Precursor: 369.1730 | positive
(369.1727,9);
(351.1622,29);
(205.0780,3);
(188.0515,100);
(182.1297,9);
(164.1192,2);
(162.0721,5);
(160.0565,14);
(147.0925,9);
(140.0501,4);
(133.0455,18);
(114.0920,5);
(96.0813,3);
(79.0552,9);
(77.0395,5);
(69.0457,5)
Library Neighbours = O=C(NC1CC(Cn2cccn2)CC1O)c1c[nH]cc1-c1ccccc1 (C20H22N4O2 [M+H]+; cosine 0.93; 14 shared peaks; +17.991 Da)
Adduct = [M+H]+
Formula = C20H21FN4O2
Smiles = O=C(NC1CC(Cn2cccn2)CC1O)c1c[nH]cc1-c1ccccc1F
Instrument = Bruker timsTOF Pro 2
Collision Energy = 20/40/60 eV combined
Ccs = 182.9
